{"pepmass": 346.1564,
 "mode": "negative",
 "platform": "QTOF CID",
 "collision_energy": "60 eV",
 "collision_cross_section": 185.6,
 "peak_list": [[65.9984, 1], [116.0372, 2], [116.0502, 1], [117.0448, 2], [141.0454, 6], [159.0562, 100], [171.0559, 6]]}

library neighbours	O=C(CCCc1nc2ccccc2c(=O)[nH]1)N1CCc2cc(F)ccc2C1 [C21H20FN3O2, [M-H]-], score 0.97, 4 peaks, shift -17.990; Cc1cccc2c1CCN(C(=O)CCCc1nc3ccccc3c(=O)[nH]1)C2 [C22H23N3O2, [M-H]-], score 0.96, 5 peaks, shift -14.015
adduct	[M-H]-
candidate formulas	C21H21N3O2 (+0.9 ppm), C13H25N5O4S (+2.7 ppm), C9H18F5N9 (+9.1 ppm); 51 CHNOPSFCl formulas within 10 ppm
formula	C21H21N3O2
smiles	O=C(CCCc1nc2ccccc2c(=O)[nH]1)N1CCc2ccccc2C1
